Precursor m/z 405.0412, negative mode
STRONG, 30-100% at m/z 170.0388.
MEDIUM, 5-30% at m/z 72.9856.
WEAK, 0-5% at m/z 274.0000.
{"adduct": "[M-H]-", "neutral_mass": "406.0478", "formula": "C15H14ClF3N4O2S", "name": "1-{[4-chloro-3-(trifluoromethyl)phenyl]methyl}-3-[5-(oxolan-2-yl)-1,3,4-thiadiazol-2-yl]urea", "smiles": "O=C(NCc1ccc(Cl)c(C(F)(F)F)c1)Nc1nnc(C2CCCO2)s1", "instrument": "Bruker timsTOF Pro 2", "collision_energy": "40 eV", "ccs": "216.3"}
